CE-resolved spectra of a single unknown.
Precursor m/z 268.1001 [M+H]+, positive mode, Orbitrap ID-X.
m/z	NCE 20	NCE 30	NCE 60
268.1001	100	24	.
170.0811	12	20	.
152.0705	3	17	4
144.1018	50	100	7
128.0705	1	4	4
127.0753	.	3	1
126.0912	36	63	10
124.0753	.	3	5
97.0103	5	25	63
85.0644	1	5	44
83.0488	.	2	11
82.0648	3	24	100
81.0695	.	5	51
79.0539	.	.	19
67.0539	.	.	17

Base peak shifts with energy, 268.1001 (C13H18NO3S+) first, then 82.0648 (C5H8N+) at the top of the ramp.
formula	C13H17NO3S
smiles	O=C(O)CC1CCN(C(=O)Cc2cccs2)CC1
